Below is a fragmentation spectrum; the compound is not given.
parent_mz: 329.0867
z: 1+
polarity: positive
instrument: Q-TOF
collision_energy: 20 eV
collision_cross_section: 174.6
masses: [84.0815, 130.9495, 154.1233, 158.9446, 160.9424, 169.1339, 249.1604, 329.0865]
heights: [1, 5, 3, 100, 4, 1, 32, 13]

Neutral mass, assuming [M+H]+: 329.0867 - 1.0073 = 328.0794 Da.
Elemental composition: C14H21BrN2O2, +2.4 ppm, RDBE 5.
What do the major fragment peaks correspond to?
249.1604 C14H21N2O2+, loss of hydrogen bromide (BrH)
158.9446 C5H4BrO+, loss of C9H18N2O
130.9495 C4H4Br+, loss of C10H18N2O2
What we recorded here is N-{1-[(5-bromofuran-2-yl)methyl]piperidin-3-yl}-2-methylpropanamide, with formula C14H21BrN2O2 and SMILES C1CC(NC(=O)C(C)C)CN(Cc2ccc(Br)o2)C1.
Exact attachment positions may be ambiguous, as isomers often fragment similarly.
